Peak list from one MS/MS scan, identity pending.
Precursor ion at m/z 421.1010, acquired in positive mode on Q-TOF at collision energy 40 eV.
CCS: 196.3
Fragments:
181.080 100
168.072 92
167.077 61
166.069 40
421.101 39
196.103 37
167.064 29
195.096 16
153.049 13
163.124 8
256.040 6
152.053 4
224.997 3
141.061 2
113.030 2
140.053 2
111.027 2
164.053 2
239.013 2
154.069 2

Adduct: [M+H]+
Formula: C18H20N4O4S2
Smiles: CCc1nc2c(s1)C(N(C)S(=O)(=O)c1ccc3[nH]c(=O)[nH]c(=O)c3c1)CCC2
